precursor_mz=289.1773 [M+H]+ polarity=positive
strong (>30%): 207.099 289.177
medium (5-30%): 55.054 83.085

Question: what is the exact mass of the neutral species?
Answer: 288.1699
Question: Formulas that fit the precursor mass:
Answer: C14H20N6O (+0.6 ppm), C14H28N2S2 (+2.2 ppm), C13H24F4O2 (-4.2 ppm); 6 CHNOPSFCl formulas within 5 ppm
Question: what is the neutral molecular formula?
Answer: C14H20N6O
Question: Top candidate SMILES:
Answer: CN(C(=O)c1n[nH]nc1-c1ccnn1C)C1CC(C)(C)C1
Question: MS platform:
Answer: Orbitrap ID-X
Question: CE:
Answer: NCE 20%
